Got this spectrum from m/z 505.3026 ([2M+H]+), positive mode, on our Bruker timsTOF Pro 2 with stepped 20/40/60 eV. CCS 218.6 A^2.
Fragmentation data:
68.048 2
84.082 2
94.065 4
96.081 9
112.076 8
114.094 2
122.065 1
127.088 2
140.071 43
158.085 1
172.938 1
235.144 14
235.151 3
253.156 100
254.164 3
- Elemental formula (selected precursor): C26H41N4O6+
- Substructure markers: 84.082 = tetrahydropyridinium (piperidine type)
- Neutral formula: C13H20N2O3
- Tentative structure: C1N(C(=O)C2CCN(C)C(=O)C2)CC1(O)C1CC1
